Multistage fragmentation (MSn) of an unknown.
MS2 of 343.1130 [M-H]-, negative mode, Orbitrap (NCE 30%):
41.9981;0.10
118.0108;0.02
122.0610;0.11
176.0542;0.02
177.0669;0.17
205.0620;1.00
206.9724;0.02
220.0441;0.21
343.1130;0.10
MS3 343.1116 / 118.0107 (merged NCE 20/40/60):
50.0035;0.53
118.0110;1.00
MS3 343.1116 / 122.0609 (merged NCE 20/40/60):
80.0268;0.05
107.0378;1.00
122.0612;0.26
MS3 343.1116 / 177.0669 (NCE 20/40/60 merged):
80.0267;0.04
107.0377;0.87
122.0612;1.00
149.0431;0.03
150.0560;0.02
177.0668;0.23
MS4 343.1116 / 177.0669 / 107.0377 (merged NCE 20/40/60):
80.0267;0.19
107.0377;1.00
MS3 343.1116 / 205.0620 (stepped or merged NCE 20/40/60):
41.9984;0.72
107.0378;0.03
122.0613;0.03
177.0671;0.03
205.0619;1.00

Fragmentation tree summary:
C18H19N2O3S-, minus C11H11NO2S gives C7H8NO-
C18H19N2O3S-, minus C9H10OS gives C9H9N2O2-, minus C3H4NO gives C6H5NO-
C18H19N2O3S-, minus C8H10S gives C10H9N2O3-
{"formula": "C18H20N2O3S", "smiles": "COc1cccc(NC(=O)CNC(=O)c2cc3c(s2)CCCC3)c1"}
